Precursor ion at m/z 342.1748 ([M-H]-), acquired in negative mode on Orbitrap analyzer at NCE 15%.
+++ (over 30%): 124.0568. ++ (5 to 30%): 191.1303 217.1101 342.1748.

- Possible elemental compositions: C17H29NO4S (+1.0 ppm), C17H27ClFN3O (-1.7 ppm), C12H24F3N5O3 (-3.1 ppm), C18H22FN5O (+3.6 ppm), C14H27F2NO6 (+4.2 ppm); 18 CHNOPSFCl formulas within 5 ppm
- Molecular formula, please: C18H22FN5O
- Which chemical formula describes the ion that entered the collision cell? C18H21FN5O-
- Which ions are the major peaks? 217.1101 C11H13N4O-, 191.1303 C10H15N4-, 124.0568 C7H7FN-
- Translate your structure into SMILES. N1(c2nc(C)c(NC(=O)Nc3ccc(C)c(F)c3)c(C)n2)CCCC1
